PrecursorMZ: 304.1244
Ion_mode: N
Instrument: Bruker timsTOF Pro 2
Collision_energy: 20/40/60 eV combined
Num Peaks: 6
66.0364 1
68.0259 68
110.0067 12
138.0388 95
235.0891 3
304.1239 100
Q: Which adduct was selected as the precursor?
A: [M-H]-
Q: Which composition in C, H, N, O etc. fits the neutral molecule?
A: C14H19N5OS
Q: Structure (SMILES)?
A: CC(NC(=O)CCn1cncn1)c1nc2c(s1)CCCC2
